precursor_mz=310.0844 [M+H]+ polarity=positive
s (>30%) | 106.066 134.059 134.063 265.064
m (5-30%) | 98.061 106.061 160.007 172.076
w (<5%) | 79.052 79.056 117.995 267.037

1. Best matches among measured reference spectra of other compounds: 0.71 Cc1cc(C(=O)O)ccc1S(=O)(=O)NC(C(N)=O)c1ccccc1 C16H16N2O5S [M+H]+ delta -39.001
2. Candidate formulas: C7H18Cl2FN5O3 (+0.2 ppm), C14H16NO5P (+1.7 ppm), C19H10F3N (+1.9 ppm), C13H15N3O4S (-3.9 ppm), C7H14F3N3O7 (-4.1 ppm); 56 CHNOPSFCl formulas within 10 ppm
3. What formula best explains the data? C13H15N3O4S
4. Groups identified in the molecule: amide; sulfonamide; benzene ring
5. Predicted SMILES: Cc1noc(C)c1S(=O)(=O)NC(C(N)=O)c1ccccc1
6. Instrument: Bruker timsTOF Pro 2
7. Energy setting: 20 eV
8. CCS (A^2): 165.9
